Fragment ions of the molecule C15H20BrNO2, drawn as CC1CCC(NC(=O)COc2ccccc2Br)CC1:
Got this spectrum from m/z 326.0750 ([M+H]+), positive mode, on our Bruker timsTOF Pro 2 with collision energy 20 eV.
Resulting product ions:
(326.076 m/z, 99) C15H21BrNO2+, (229.982 m/z, 100) C8H9BrNO2+, (201.987 m/z, 4) C7H9BrNO+, (184.960 m/z, 36) C7H6BrO+, (154.123 m/z, 15) C9H16NO+,
(97.101 m/z, 13) C7H13+
CCS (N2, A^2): 170.0
